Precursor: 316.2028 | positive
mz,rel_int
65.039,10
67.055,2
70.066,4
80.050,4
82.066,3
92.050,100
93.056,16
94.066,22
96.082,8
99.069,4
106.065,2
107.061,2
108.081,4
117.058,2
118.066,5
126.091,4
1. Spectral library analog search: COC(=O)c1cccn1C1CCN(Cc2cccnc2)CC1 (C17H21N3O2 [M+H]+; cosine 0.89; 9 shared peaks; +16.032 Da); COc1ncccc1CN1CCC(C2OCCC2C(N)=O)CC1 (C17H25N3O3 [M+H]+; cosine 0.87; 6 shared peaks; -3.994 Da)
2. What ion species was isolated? [M+H]+
3. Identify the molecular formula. C18H25N3O2
4. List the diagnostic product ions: 70.066 = pyrrolinium (proline/pyrrolidine immonium)
5. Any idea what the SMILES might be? O=C1C(N(Cc2cccnc2)CC2CCCO2)CCN1C1CC1
6. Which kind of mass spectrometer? Bruker timsTOF Pro 2
7. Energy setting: 60 eV
8. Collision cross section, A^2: 177.1
